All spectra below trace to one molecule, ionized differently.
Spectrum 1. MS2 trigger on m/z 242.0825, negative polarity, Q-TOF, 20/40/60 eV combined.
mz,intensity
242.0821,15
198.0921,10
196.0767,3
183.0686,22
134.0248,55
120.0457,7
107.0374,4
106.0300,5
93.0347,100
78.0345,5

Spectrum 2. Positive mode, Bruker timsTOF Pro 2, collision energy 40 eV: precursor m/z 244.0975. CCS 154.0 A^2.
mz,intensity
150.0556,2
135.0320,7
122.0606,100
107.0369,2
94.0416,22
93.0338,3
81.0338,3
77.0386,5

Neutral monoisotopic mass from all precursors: 243.0898 from 242.0825 as [M-H]-, 243.0902 from 244.0975 as [M+H]+.
formula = C14H13NO3
fragments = from the [M-H]- precursor, 198.0921 C13H12NO-; 183.0686 C12H9NO-; 134.0248 C7H4NO2-; 120.0457 C7H6NO-; 93.0347 C6H5O-
smiles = Oc1ccc(N(C)C(=O)Oc2ccccc2)cc1
